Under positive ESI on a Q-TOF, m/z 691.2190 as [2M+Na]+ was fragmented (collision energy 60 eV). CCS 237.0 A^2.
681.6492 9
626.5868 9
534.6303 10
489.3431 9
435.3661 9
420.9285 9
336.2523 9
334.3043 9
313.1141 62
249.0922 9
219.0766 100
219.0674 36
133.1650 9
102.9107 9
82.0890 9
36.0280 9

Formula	C14H17F3N2O4
Smiles	O=C1C(NC(=O)C2(C(=O)O)CC=CC2)CCCN1CC(F)(F)F
